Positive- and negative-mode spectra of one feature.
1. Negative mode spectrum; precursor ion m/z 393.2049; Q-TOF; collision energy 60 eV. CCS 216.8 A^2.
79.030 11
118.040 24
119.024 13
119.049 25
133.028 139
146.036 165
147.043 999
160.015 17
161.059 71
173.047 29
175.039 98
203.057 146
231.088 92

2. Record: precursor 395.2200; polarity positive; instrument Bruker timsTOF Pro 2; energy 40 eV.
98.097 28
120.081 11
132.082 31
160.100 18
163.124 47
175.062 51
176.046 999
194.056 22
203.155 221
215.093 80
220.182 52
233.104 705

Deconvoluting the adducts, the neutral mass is 394.2122 from 393.2049 as [M-H]-; 394.2127 from 395.2200 as [M+H]+.
{"formula": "C21H26N6O2", "fragments": "from the [M-H]- precursor, 231.088 C11H11N4O2-; 203.057 C9H7N4O2-; 146.036 C7H4N3O-", "smiles": "CC(CNC(=O)c1cnc2c(cnn2C)c1O)N1CCN(c2ccccc2)CC1"}
